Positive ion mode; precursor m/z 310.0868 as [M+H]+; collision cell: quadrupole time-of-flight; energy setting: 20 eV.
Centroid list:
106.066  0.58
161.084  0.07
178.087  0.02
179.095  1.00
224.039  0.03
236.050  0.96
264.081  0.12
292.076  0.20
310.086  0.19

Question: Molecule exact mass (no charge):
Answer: 309.0783
Question: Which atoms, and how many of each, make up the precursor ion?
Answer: C13H16N3O4S+
Question: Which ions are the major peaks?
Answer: 292.076 C13H14N3O3S+, 264.081 C12H14N3O2S+, 236.050 C10H10N3O2S+, 224.039 C10H10NO3S+, 179.095 C10H13NO2+, 161.084 C10H11NO+, 106.066 C7H8N+
Question: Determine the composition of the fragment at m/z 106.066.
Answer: C7H8N+
Question: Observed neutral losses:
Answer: H2O (water) to 292.076, CH2O2 (formic acid (or H2O + CO)) to 264.081, C3H6O2 (C3H6O2 (methyl acetate or propionic acid)) to 236.050
Question: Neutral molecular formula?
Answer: C13H15N3O4S
Question: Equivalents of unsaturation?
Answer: 8
Question: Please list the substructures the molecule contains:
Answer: carboxylic acid, aniline nitrogen, sulfonamide, benzene ring, imidazole
Question: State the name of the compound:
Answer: 3-[4-(1H-imidazole-4-sulfonamido)phenyl]-2-methylpropanoic acid
Question: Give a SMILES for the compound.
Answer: [nH]1cnc(S(=O)(=O)Nc2ccc(CC(C)C(=O)O)cc2)c1
